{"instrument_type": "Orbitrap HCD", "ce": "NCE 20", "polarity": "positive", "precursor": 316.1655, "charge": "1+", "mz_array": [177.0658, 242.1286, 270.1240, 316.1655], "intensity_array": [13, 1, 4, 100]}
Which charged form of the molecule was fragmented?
[M+H]+
Calculate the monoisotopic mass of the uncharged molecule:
315.1583
Which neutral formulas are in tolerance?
C17H21N3O3 (-0.2 ppm), C14H25ClF3NO (+1.7 ppm), C10H21N9OS (-2.4 ppm), C12H24F3N3OS (-3.2 ppm), C12H21F4N3O2 (+3.9 ppm); 16 CHNOPSFCl formulas within 5 ppm
Which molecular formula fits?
C17H21N3O3
Connectivity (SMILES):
CCOC(=O)C1CCN(C(=O)c2cn3cc(C)ccc3n2)CC1
